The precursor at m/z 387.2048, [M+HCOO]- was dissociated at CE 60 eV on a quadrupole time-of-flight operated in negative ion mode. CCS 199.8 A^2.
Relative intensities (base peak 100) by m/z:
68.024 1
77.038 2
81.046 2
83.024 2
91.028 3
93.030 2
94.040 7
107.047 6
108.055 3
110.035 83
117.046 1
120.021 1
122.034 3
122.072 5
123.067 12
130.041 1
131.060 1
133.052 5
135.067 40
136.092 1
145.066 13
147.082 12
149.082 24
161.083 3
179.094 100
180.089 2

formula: C19H26N4O2
smiles: CC(CO)(CNc1cc(N2CCOCC2)ncn1)Cc1ccccc1
